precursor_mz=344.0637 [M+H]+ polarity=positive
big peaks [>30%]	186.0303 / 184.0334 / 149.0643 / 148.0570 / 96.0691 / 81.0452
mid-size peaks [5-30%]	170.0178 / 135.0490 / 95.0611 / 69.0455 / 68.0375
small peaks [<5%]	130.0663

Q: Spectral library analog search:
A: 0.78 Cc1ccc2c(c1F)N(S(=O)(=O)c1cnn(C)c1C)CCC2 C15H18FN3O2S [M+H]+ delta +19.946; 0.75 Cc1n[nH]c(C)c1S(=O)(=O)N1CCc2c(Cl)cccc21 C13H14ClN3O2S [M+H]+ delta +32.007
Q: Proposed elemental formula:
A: C14H15ClFN3O2S
Q: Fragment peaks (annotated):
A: 148.0570 C9H7FN+; 96.0691 C5H8N2+; 81.0452 C4H5N2+; 69.0455 C3H5N2+; 68.0375 C3H4N2+
Q: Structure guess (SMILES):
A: O=S(=O)(c1cnn(CC)c1)N1CCCc2c(Cl)ccc(F)c21
Q: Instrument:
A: Bruker timsTOF Pro 2
Q: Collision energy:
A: 60 eV
Q: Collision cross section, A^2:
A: 177.6
